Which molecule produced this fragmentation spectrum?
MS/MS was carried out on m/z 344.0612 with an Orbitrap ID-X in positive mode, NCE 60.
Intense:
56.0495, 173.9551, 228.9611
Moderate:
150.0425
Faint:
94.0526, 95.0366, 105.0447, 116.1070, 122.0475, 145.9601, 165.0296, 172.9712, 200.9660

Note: [M+H]+ assumed; M = 344.0612 - 1.0073 = 343.0539 Da.
The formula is C13H18BrN3O3 (+2.2 ppm, RDBE 6).
Assign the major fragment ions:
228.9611 C7H6BrN2O2+, loss of C6H13NO
173.9551 C5H5BrNO+, loss of C8H14N2O2
150.0425 C7H6N2O2+, loss of C6H13BrNO
122.0475 C6H6N2O+, loss of C7H13BrNO2
56.0495 C3H6N+, loss of C10H13BrN2O3
Substructure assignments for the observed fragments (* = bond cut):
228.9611 *C(=O)Nc1cn(C)cc(Br)c1=O
173.9551 *c1cn(*)cc(Br)c1=O
150.0425 *C(=O)Nc1cn(C)cc(*)c1=O
122.0475 *Nc1cn(C)cc(*)c1=O
Best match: CC(C)OC1CN(C(=O)Nc2cn(C)cc(Br)c2=O)C1 [C13H18BrN3O3]
